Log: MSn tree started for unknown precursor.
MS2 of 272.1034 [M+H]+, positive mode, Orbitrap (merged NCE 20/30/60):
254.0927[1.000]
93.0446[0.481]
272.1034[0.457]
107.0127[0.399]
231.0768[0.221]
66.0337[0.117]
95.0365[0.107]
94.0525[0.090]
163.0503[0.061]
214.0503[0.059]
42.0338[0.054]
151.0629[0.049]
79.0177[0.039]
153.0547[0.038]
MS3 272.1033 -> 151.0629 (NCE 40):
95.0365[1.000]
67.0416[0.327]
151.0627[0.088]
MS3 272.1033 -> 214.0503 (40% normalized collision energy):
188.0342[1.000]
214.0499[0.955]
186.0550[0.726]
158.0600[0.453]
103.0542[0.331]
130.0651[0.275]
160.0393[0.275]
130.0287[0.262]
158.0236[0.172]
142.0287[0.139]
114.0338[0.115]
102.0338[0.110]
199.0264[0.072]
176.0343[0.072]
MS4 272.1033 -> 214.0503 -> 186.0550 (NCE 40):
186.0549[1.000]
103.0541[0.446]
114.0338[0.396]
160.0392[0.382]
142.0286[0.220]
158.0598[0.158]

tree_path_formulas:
C14H14N3O3+ -(C6H5N2O)-> C8H9NO2+
C14H14N3O3+ -(C2H6N2)-> C12H8NO3+ -(CO)-> C11H8NO2+
Formula	C14H13N3O3
Smiles	Cc1nccc(C(=O)Nc2ccc3c(c2)OCCO3)n1
